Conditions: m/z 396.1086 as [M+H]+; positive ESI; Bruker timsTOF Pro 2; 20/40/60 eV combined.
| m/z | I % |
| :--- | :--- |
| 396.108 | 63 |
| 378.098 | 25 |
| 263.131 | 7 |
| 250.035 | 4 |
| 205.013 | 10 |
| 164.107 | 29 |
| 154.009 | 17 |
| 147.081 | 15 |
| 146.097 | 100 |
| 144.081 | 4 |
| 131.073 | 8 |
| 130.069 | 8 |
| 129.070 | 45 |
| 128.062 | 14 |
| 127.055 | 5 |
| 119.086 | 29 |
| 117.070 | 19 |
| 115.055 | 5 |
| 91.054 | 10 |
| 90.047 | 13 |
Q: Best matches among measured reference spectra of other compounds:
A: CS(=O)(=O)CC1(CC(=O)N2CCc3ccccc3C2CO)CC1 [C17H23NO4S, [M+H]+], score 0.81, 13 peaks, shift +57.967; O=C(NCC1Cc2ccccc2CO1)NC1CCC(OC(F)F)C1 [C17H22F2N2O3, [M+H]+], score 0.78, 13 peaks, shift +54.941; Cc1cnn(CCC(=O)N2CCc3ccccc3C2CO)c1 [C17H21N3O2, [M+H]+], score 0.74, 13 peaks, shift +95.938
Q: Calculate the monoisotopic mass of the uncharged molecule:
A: 395.1003
Q: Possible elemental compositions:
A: C19H19F2NO4S (+2.6 ppm), C13H20Cl2FN7O2 (-6.7 ppm), C14H22FN3O5S2 (+7.2 ppm); 165 CHNOPSFCl formulas within 10 ppm
Q: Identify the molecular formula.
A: C19H19F2NO4S
Q: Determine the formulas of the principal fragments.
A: 378.098 C19H18F2NO3S+; 164.107 C10H14NO+; 146.097 C10H12N+; 129.070 C10H9+; 119.086 C9H11+
Q: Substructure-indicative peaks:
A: 91.054 = benzyl/tropylium
Q: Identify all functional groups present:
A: amide; sulfone; alcohol; benzene ring
Q: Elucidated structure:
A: O=C(Cc1ccc(S(=O)(=O)C(F)F)cc1)N1CCc2ccccc2C1CO
